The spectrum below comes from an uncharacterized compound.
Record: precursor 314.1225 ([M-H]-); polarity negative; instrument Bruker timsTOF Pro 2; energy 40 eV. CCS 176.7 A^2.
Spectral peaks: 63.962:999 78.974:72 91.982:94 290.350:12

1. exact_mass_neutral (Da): 315.1293
2. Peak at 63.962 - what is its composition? O2S-
3. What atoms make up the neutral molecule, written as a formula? C18H21NO2S
4. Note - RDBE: 9
5. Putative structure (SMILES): O=S(=O)(Cc1ccccc1)NCC1(Cc2ccccc2)CC1
